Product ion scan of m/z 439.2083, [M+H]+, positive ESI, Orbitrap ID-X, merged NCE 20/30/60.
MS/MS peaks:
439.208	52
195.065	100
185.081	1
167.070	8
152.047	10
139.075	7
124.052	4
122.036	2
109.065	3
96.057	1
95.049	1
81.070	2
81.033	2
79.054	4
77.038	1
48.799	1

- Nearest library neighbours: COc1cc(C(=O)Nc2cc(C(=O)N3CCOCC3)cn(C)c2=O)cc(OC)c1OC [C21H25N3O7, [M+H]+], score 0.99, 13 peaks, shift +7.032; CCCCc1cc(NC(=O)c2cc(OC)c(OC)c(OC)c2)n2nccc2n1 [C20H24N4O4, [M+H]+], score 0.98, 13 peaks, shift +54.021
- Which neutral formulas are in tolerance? C22H26N6O4 (-1.2 ppm), C19H32F2N2O5S (+2.3 ppm), C17H34F3O7P (+3.6 ppm); 80 CHNOPSFCl formulas within 5 ppm
- Top-ranked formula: C22H26N6O4
- Assign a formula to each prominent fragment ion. 195.065 C10H11O4+; 167.070 C9H11O3+; 139.075 C8H11O2+; 124.052 C7H8O2+; 79.054 C6H7+
- Annotated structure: COc1cc(C(=O)N2CC3CN(c4ncnc5c4ncn5C)CC3C2)cc(OC)c1OC
